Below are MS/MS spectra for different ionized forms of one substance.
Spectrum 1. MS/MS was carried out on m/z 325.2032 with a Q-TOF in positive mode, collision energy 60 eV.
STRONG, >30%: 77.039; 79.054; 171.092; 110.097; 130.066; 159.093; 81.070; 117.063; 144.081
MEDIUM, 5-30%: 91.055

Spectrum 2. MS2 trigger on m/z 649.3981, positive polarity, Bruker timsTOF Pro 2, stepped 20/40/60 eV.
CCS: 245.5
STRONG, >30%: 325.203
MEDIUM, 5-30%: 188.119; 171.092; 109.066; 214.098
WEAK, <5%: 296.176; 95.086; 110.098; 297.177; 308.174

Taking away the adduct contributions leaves 324.1959 from 325.2032 as [M+H]+; 324.1954 from 649.3981 as [2M+H]+.
formula	C19H24N4O
fragments	from the [M+H]+ precursor, 171.092 C11H11N2+; 159.093 C10H11N2+; 110.097 C7H12N+; 79.054 C6H7+; 77.039 C6H5+
smiles	C1CCCC12CNC2C(=O)NCCc1ccnn1-c1ccccc1
name	N-[2-(1-phenyl-1H-pyrazol-5-yl)ethyl]-2-azaspiro[3.4]octane-1-carboxamide
